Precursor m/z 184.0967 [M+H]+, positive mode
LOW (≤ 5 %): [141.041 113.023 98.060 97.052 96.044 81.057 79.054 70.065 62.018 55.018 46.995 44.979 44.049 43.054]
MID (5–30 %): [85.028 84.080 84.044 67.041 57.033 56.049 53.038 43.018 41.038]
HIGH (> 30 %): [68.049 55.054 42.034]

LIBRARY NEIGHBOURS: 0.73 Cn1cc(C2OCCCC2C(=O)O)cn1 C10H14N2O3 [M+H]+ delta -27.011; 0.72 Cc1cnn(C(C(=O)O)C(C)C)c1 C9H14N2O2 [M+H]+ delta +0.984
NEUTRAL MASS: 183.0895
CANDIDATE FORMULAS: C7H15F2NS (+0.5 ppm), C9H13NO3 (-0.7 ppm), C4H14ClN5O (+4.0 ppm)
FORMULA: C9H13NO3
FRAGMENTS: 85.028 C4H5O2+, 84.044 C4H6NO+, 68.049 C4H6N+, 56.049 C3H6N+, 55.054 C4H7+, 53.038 C4H5+, 43.018 C2H3O+, 42.034 C2H4N+
SMILES: O=C(O)C1CC(=O)N(CC2CC2)C1
INSTRUMENT: Orbitrap ID-X
COLLISION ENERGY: 60% (normalized)
